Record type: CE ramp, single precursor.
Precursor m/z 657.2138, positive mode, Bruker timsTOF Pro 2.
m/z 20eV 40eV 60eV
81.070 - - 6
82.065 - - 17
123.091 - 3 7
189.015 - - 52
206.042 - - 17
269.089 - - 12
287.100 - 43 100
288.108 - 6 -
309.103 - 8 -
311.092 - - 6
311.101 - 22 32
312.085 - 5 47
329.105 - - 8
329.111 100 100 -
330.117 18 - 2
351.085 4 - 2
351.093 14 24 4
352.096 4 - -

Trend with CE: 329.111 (C15H16F3N2O3+) dominant early, 287.100 (C13H14F3N2O2+) dominant late.
Which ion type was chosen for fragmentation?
[2M+H]+
Which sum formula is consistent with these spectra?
C15H15F3N2O3
Structure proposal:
O=C1CC2CCC(CN1)N2C(=O)c1cc(OC(F)F)ccc1F
